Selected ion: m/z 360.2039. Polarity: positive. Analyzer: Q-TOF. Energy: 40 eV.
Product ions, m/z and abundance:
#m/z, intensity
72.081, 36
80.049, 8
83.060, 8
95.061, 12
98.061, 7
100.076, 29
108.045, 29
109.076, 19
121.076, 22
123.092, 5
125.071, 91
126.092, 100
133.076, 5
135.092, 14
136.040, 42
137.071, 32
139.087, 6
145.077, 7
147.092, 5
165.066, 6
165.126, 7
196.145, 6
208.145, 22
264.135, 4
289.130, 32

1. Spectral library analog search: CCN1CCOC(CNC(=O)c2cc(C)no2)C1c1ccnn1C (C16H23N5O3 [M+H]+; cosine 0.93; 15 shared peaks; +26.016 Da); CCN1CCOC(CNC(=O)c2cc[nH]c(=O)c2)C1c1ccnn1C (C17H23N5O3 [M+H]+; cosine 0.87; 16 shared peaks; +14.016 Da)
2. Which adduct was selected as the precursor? [M+H]+
3. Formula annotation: C18H25N5O3
4. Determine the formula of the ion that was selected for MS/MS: C18H26N5O3+
5. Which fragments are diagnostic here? 100.076 = methylene-morpholinium
6. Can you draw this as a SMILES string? CCN1CCOC(CNC(=O)c2cc(C3CC3)no2)C1c1ccnn1C
7. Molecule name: 3-cyclopropyl-N-{[(2S,3S)-4-ethyl-3-(1-methyl-1H-pyrazol-5-yl)morpholin-2-yl]methyl}-1,2-oxazole-5-carboxamide
